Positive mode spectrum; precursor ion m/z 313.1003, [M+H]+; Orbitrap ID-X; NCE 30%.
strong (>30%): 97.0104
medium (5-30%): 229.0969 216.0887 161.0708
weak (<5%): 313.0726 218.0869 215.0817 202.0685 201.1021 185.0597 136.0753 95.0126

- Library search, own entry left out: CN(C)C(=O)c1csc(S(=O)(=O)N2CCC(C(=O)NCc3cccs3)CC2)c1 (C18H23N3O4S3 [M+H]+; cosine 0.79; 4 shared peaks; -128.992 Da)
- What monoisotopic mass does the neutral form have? 312.0932
- Possible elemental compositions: C17H16N2O2S (-0.7 ppm), C10H19ClFN4O2P (+3.9 ppm), C19H17ClO2 (+4.2 ppm), C18H17O3P (+4.8 ppm); 29 CHNOPSFCl formulas within 5 ppm
- Give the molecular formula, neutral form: C17H16N2O2S
- Assigned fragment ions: 229.0969 C13H13N2O2+; 216.0887 C12H12N2O2+; 201.1021 C12H13N2O+; 185.0597 C12H9O2+; 161.0708 C9H9N2O+; 97.0104 C5H5S+
- 2D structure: Cc1cc(NCc2cccs2)ccc1NC(=O)c1ccco1
- Putative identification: N-{2-methyl-4-[(2-thienylmethyl)amino]phenyl}-2-furamide
